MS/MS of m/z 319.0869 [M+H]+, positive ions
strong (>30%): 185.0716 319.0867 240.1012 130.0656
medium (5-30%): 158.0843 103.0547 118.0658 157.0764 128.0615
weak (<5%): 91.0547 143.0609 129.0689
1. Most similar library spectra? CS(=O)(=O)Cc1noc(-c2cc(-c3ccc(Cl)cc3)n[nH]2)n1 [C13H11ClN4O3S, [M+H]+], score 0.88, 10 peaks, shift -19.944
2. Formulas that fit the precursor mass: C14H14N4O3S (+3.0 ppm), C11H20F2O4S2 (+7.9 ppm), C9H12F2N8OS (-8.4 ppm); 75 CHNOPSFCl formulas within 10 ppm
3. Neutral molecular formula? C14H14N4O3S
4. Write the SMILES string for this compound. Cc1ccc(-c2cc(-c3nc(CS(C)(=O)=O)no3)[nH]n2)cc1
5. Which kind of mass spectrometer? Bruker timsTOF Pro 2
6. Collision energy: stepped 20/40/60 eV
7. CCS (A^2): 176.4
